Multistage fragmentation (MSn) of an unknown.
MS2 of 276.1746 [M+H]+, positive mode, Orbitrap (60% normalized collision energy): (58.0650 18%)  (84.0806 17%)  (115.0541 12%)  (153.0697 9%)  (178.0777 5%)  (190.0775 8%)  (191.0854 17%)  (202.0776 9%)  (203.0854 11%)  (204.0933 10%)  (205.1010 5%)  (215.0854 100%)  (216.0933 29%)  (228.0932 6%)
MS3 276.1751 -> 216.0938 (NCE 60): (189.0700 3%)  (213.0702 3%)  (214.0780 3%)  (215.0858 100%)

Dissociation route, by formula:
C20H22N+ -(C3H10N)-> C17H12+
Formula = C20H21N
Smiles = CN(C)CCC=C1c2ccccc2C=Cc2ccccc21
Name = cyclobenzaprine
